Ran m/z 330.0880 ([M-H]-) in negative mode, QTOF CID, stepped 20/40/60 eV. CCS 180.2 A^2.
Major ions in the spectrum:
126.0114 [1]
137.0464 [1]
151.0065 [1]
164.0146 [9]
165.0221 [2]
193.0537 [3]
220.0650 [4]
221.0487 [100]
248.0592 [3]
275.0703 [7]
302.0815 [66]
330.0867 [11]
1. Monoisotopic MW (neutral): 331.0948
2. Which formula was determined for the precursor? C14H13ClN7O-
3. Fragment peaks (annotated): 248.0592 C12H11ClN3O-, 220.0650 C11H11ClN3-
4. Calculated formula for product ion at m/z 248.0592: C12H11ClN3O-
5. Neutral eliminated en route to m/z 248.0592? C2H2N4
6. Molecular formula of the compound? C14H14ClN7O
7. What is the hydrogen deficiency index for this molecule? 11
8. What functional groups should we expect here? amide; benzene ring; pyrazole; aryl chloride
9. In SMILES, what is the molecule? CCc1c(NC(=O)Cn2cnnn2)cnn1-c1cccc(Cl)c1
